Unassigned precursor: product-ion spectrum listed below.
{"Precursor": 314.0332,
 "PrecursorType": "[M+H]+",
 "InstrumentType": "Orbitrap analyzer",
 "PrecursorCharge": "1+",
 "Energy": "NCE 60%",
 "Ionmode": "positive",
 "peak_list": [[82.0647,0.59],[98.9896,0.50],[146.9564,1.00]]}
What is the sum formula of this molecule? C13H15NO2S3
functional_groups: sulfonamide; piperidine; thiophene
Report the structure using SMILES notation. O=S(=O)(c1cccs1)N1CCC(c2cccs2)CC1
